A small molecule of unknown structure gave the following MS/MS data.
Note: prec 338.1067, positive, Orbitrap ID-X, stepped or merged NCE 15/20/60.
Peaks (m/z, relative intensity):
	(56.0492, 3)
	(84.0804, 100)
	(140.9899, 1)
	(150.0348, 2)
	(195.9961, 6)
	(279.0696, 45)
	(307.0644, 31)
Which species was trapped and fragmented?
[M+H]+
What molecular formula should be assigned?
C16H17ClFN3O2
So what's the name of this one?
1-(3-chloro-5-fluoro-1H-indole-2-carbonyl)-N-methylpiperidine-2-carboxamide
Propose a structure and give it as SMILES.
CNC(=O)C1CCCCN1C(=O)c1[nH]c2ccc(F)cc2c1Cl
